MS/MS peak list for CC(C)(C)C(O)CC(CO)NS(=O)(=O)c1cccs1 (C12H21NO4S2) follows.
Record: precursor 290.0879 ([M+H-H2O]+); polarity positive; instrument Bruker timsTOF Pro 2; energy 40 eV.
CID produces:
m/z	相対強度	帰属
67.0541	104	C5H7+
69.0697	21	C5H9+
79.0539	28
81.0701	95	C6H9+
82.9954	87	C4H3S+
83.0860	83	C6H11+
98.9901	292
109.1012	253	C8H13+
130.9627	54	C4H3OS2+
146.9575	999	C4H3O2S2+
148.9535	109
148.9734	21	C4H5O2S2+
